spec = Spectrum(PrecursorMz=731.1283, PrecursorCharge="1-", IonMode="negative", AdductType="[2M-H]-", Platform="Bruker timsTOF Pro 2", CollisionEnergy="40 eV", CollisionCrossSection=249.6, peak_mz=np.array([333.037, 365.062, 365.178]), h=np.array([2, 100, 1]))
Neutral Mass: 366.0686
Formula: C16H15FN2O5S
